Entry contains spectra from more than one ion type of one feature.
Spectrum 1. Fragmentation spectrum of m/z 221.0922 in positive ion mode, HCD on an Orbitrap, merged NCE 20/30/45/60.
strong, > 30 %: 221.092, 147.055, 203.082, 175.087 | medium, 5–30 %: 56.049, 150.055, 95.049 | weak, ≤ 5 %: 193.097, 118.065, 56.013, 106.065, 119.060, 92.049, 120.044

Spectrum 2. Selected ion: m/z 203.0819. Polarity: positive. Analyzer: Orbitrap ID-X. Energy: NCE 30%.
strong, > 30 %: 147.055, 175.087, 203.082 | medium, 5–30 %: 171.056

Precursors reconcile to 220.0849 from 221.0922 as [M+H]+; 220.0852 from 203.0819 as [M+H-H2O]+.
Question: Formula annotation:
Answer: C11H12N2O3
Question: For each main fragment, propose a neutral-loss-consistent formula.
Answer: from the [M+H]+ precursor, 203.082 C11H11N2O2+, 175.087 C10H11N2O+, 150.055 C8H8NO2+, 147.055 C8H7N2O+, 56.049 C3H6N+
Question: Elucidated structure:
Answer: O=C(O)c1cccc(N2CCCNC2=O)c1
Question: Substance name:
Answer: 3-(2-oxo-1,3-diazinan-1-yl)benzoic acid
